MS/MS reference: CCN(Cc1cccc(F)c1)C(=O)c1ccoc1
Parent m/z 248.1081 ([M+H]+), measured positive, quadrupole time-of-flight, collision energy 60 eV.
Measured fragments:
       mz intensity assignment
=============================
  83.0292        77
  89.0388         8     C7H5+
  94.0290         4   C5H4NO+
  95.0130         5   C5H3O2+
 109.0452       100    C7H6F+
Ion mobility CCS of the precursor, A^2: 153.4
